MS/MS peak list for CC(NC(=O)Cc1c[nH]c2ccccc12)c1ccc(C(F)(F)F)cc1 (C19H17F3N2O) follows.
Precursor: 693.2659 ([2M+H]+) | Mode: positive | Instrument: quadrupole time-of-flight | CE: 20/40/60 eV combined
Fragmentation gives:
# peak_mz|height|Annotation
130.066|0.55|C9H8N+
173.057|0.17|C9H8F3+
175.086|0.23|C10H11N2O+
347.137|1.00|C19H18F3N2O+
CCS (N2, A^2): 247.1
